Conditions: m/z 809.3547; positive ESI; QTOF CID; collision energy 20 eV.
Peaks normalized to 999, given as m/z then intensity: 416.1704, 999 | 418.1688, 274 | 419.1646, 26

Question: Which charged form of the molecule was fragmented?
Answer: [2M+Na]+
Question: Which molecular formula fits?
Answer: C20H28ClN3O3
